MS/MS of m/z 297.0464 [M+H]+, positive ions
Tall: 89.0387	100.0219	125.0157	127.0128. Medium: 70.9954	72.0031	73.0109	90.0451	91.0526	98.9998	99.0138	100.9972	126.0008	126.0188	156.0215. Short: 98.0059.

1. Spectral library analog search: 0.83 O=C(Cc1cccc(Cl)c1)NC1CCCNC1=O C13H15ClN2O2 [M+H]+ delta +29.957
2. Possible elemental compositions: C11H7ClF2N6 (+0.8 ppm), C13H13ClN2O2S (+1.7 ppm), C11H9FN4O3S (+4.0 ppm); 74 CHNOPSFCl formulas within 10 ppm
3. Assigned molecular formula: C13H13ClN2O2S
4. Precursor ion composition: C13H14ClN2O2S+
5. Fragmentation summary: 125.0157 C7H6Cl+; 100.0219 C4H6NS+; 89.0387 C7H5+
6. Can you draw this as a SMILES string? COc1ccc(Cl)cc1CNC(=O)c1scnc1C
7. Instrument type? Bruker timsTOF Pro 2
8. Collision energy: 60 eV
9. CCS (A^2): 171.5
